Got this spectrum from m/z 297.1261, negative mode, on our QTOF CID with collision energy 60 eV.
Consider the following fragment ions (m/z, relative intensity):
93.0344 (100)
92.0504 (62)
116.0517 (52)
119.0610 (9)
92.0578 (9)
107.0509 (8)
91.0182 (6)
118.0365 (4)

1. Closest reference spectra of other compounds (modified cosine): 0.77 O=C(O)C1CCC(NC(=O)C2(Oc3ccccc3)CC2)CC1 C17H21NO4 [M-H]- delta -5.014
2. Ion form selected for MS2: [M-H]-
3. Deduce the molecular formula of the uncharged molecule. C17H18N2O3
4. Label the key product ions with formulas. 116.0517 C8H6N-; 93.0344 C6H5O-; 92.0504 C6H6N-
5. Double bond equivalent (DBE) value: 10
6. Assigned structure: O=C(O)c1cccc2c1OCCN(CCc1cccnc1)C2
